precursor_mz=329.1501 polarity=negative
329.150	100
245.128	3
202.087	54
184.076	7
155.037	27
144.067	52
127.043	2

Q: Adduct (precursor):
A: [M-H]-
Q: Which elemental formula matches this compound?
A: C18H22N2O4
Q: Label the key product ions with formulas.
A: 184.076 C12H10NO-, 155.037 C10H5NO-, 144.067 C6H10NO3-
Q: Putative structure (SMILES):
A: CCn1cc(CC(=O)N2CCOC(CC(=O)O)C2)c2ccccc21
Q: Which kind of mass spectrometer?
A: Bruker timsTOF Pro 2
Q: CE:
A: 20/40/60 eV combined
Q: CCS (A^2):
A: 186.5
